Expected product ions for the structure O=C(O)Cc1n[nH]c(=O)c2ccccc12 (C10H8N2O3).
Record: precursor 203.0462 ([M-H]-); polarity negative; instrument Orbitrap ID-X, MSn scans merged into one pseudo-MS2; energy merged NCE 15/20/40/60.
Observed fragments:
159.056[1.000] (C9H7N2O-), 132.045[0.054], 131.037[0.023], 102.035[0.172], 41.998[0.255] (CNO-)
